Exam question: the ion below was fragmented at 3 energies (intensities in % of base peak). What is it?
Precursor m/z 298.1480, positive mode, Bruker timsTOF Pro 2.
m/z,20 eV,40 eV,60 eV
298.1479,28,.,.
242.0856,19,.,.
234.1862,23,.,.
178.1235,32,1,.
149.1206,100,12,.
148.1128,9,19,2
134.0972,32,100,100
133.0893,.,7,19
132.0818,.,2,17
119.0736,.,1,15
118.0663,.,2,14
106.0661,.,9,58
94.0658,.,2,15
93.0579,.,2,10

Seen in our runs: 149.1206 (C10H15N+) tops the low-energy scan, 134.0972 (C9H12N+) tops the high-energy scan.
Adduct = [M+H]+
Formula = C15H23NO3S
Smiles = CC(C)(C)c1ccc(NS(=O)(=O)CC2CCCO2)cc1
